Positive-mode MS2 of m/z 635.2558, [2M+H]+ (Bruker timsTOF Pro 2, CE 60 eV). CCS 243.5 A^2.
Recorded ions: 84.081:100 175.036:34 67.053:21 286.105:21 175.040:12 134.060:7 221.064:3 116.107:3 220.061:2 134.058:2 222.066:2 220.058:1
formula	C15H18F3NO3
fragments	286.105 C14H15F3NO2+; 84.081 C5H10N+; 67.053 C5H7+
smiles	COCC1CCC1NC(=O)Cc1cccc(OC(F)(F)F)c1
